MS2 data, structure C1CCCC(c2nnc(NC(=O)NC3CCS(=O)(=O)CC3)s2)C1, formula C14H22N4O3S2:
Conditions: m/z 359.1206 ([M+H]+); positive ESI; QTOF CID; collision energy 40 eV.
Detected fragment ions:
strong (>30%): 184.0909 210.0703
medium (5-30%): 75.0016 142.0689 186.0882
weak (<5%): 81.0702 110.0965 133.0320 167.0644 212.0677
Ion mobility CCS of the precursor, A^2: 192.0
